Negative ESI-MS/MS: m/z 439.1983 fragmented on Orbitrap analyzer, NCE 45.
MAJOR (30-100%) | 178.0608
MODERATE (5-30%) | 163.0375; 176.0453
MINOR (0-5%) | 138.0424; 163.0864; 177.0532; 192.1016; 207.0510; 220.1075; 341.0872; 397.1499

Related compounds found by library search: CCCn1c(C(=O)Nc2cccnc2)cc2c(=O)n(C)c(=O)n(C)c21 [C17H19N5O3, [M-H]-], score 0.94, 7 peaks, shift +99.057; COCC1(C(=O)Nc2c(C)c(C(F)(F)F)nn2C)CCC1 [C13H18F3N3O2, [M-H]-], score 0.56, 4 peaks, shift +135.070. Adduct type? [M-H]-. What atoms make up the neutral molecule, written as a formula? C23H28N4O5. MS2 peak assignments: 397.1499 C20H21N4O5-. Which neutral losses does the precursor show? C3H6 (propene) to 397.1499. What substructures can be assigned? ester; amide; benzene ring; pyrimidine. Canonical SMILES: CCCCOC(=O)c1ccc(NC(=O)c2cc3c(=O)n(C)c(=O)n(C)c3n2CCC)cc1. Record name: butyl 4-(1,3-dimethyl-2,4-dioxo-7-propyl-2,3,4,7-tetrahydro-1H-pyrrolo(2,3-d)pyrimidine-6-carboxamido)benzoate.
